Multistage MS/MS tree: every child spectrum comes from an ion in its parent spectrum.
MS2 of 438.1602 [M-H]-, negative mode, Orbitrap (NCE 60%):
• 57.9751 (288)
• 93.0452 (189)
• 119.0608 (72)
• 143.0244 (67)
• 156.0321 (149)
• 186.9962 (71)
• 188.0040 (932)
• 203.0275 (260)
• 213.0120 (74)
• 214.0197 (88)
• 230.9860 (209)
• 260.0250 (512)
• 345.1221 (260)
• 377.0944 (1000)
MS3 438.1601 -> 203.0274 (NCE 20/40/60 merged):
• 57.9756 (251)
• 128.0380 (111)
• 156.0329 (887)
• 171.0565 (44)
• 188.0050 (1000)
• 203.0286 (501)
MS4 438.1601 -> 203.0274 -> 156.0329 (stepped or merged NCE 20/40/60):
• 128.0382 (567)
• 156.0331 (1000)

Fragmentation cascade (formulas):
C22H24N5O3S- -(C12H17N3O2)-> C10H7N2OS- -(CH3S)-> C9H4N2O-
{"formula": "C22H25N5O3S", "smiles": "c12ccc(OC)cc1c(NC(=S)N1CCN(c3ccccn3)CC1)c(C(=O)OCC)[nH]2", "name": "ETHYL 5-METHOXY-3-{[4-(PYRIDIN-2-YL)PIPERAZINE-1-CARBOTHIOYL]AMINO}-1H-INDOLE-2-CARBOXYLATE"}
